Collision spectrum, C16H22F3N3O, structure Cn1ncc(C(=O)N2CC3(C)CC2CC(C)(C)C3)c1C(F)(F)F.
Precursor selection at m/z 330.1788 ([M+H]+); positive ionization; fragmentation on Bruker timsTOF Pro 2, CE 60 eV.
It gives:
INTENSE: 177.028 [C6H4F3N2O+]
MODERATE: 67.054 [C5H7+] 79.054 [C6H7+] 81.070 [C6H9+] 95.086 [C7H11+] 101.020 134.035 [C6H4N3O+]
FAINT: 75.004 77.038 [C6H5+] 93.070 [C7H9+]
Ion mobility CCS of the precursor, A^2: 167.7
